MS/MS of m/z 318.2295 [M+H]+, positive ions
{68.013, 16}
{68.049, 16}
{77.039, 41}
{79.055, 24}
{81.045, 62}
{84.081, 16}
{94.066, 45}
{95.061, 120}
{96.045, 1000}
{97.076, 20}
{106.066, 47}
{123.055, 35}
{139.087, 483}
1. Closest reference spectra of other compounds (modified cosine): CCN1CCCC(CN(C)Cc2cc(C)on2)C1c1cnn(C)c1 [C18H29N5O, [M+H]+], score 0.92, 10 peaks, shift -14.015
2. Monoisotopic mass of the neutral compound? 317.2216
3. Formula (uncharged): C17H27N5O
4. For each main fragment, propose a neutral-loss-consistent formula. 139.087 C7H11N2O+; 106.066 C7H8N+; 96.045 C5H6NO+; 95.061 C5H7N2+; 81.045 C4H5N2+
5. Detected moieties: tertiary amine; piperidine; pyrazole
6. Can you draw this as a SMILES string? c1(C)cc(CN(C)CC2CCCN(C)C2c2cnn(C)c2)no1
7. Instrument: Bruker timsTOF Pro 2
8. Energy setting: 60 eV
9. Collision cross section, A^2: 175.7
